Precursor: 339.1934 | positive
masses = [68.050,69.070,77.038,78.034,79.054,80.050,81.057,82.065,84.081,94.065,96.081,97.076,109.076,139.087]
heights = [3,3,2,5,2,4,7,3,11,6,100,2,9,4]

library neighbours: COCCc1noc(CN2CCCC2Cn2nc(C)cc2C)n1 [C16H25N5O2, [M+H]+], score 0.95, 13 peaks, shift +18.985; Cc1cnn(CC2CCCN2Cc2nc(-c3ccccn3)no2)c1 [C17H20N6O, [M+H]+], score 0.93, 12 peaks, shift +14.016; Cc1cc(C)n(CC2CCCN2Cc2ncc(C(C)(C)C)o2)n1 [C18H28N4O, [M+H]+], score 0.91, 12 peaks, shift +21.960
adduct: [M+H]+
candidate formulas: C10H24ClFN10 (+1.0 ppm), C18H22N6O (+1.8 ppm), C17H27ClN4O (-3.6 ppm), C15H26N6OS (-8.2 ppm); 36 CHNOPSFCl formulas within 10 ppm
formula: C18H22N6O
fragments: 109.076 C6H9N2+; 96.081 C6H10N+; 94.065 C6H8N+; 84.081 C5H10N+; 82.065 C5H8N+; 81.057 C5H7N+; 80.050 C5H6N+; 78.034 C5H4N+
rdbe: 11
smiles: Cc1cc(C)n(CC2CCCN2Cc2nc(-c3ccccn3)no2)n1
instrument: Bruker timsTOF Pro 2
collision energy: 60 eV
ccs: 174.7
